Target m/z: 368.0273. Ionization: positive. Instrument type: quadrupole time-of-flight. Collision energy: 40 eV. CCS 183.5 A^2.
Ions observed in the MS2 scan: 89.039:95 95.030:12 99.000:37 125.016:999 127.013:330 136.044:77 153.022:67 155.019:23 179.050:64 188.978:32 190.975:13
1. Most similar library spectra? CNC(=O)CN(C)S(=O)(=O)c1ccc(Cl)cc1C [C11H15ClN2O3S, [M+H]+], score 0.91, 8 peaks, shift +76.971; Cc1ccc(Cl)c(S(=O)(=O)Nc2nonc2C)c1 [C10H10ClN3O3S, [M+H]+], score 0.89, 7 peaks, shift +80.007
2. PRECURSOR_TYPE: [M+H]+
3. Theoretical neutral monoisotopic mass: 367.0194
4. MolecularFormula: C15H11ClFN3O3S
5. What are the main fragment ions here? 89.039 C7H5+
6. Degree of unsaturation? 11
7. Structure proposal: Fc1ccc(-c2nnc(NS(=O)(=O)c3ccc(C)c(Cl)c3)o2)cc1
